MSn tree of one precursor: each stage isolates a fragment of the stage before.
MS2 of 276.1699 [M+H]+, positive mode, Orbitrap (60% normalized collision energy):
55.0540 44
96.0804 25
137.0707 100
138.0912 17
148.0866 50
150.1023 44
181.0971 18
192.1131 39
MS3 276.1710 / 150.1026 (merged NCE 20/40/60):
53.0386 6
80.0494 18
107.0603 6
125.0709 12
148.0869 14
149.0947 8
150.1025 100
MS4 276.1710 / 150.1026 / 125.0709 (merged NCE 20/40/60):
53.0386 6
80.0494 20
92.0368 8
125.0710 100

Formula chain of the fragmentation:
C15H22N3O2+, minus C7H10O2 gives C8H12N3+
Chemical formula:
C15H21N3O2
Proposed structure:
CN(C(=O)CC1CC1)c1ccc(N2CCOCC2)nc1
